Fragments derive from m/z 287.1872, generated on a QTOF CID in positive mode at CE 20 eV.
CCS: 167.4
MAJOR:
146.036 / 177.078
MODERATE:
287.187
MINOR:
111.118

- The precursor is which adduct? [M+H]+
- m/z 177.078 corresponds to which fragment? C8H9N4O+
- Mass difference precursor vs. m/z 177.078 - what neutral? C8H14
- Which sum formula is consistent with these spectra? C16H22N4O
- Structure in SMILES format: C1CCCCC(N(C)C(=O)c2cnn3cccnc23)CC1
- Which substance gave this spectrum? N-cyclooctyl-N-methylpyrazolo[1,5-a]pyrimidine-3-carboxamide
